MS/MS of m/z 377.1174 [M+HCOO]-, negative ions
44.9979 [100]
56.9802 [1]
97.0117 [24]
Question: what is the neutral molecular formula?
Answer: C17H20N2O3S
Question: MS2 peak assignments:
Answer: 97.0117 C5H5S-
Question: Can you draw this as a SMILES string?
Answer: Cc1csc(C(=O)NCC2CCN(C(=O)c3ccoc3)CC2)c1
Question: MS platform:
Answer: Orbitrap ID-X
Question: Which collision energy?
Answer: NCE 60
